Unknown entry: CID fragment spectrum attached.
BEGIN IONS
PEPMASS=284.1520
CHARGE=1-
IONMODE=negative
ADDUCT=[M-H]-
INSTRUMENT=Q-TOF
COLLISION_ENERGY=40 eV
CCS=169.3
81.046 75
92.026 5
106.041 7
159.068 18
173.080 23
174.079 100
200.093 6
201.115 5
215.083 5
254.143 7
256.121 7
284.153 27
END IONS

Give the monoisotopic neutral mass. 285.1590
Looking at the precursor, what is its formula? C15H18N5O-
Top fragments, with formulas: 174.079 C8H8N5-, 159.068 C8H7N4-, 81.046 C4H5N2-
Looking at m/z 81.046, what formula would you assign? C4H5N2-
Which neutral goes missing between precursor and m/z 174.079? C7H10O
Proposed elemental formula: C15H19N5O
rdbe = 9
Substructure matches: aniline nitrogen; imidazole
Suggested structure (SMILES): Cc1nccn1-c1cncc(NC2CCOC2C2CC2)n1
